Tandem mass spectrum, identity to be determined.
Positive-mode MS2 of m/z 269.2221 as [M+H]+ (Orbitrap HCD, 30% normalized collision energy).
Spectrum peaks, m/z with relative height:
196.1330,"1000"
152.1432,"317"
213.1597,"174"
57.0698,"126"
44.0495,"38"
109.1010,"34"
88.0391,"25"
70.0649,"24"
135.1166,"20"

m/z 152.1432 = C10H18N+
Suggest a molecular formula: C15H28N2O2
What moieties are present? primary amine; carbamate; piperidine
Identify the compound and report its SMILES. CC(C)(C)OC(=O)N1CCC2(CCC(N)CC2)CC1
